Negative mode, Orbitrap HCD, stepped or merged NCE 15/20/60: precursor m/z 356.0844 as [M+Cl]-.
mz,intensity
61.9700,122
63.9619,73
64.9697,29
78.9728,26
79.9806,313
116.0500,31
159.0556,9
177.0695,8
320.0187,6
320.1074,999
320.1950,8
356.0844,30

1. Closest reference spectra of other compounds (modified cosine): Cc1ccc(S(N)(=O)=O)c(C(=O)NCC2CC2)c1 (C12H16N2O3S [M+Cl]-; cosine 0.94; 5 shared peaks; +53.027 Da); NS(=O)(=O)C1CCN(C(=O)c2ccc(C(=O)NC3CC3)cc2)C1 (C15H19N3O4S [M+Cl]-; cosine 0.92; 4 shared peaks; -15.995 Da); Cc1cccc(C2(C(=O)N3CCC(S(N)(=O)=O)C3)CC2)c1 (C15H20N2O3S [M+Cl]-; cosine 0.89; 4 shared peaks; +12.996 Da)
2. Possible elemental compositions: C15H19N3O3S (+0.9 ppm), C23H15NO (-1.1 ppm), C13H21F2N3S2 (+1.6 ppm), C10H22F3N3OS2 (-2.0 ppm), C14H21ClFNO4 (+2.1 ppm); 28 CHNOPSFCl formulas within 5 ppm
3. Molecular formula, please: C15H19N3O3S
4. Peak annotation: 320.1074 C15H18N3O3S-; 116.0500 C8H6N-; 79.9806 H2NO2S-; 63.9619 O2S-; 61.9700 NOS-
5. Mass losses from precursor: ClH (hydrogen chloride) to 320.1074
6. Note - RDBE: 8
7. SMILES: NS(=O)(=O)CC1CCCN(C(=O)c2cc3ccccc3[nH]2)C1
